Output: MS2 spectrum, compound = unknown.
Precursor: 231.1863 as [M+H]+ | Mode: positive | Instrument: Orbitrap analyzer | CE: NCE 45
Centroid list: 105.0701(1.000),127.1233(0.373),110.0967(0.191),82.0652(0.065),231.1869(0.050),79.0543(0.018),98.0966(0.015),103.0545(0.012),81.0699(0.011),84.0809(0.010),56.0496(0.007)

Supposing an [M+H]+ ion, M works out to 231.1863 - 1.0073 = 230.1790 Da.
Candidate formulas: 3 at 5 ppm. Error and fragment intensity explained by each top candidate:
C12H23FN2O -1.8 ppm, 40%
C15H22N2 +3.1 ppm, 100%
C14H27Cl -4.8 ppm, 0%
Formula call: C15H22N2 | +3.1 ppm | RDBE 6
Peak-by-peak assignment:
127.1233 C7H15N2+, loss of C8H8
110.0967 C7H12N+, loss of C8H11N
105.0701 C8H9+, loss of C7H14N2
82.0652 C5H8N+, loss of C10H15N
Substructure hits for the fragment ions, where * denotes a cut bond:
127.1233 *NC1CN2CCC1CC2
110.0967 *C1CN2CCC1CC2
105.0701 *C(C)c1ccccc1
82.0652 *C1CCN(*)CC1
Conclusion: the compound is CC(NC1CN2CCC1CC2)c1ccccc1, formula C15H22N2.
